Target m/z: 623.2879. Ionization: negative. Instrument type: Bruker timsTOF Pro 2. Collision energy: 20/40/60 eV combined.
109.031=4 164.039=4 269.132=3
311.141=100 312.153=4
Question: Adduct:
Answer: [2M-H]-
Question: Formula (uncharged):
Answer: C18H20N2O3
Question: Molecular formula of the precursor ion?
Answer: C36H39N4O6-
Question: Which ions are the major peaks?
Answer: 311.141 C18H19N2O3-, 109.031 C6H5O2-
Question: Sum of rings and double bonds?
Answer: 10
Question: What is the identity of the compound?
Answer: 3,5-dihydroxy-N-[(1-methyl-1,2,3,4-tetrahydroquinolin-4-yl)methyl]benzamide
Question: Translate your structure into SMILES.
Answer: CN1CCC(CNC(=O)c2cc(O)cc(O)c2)c2ccccc21
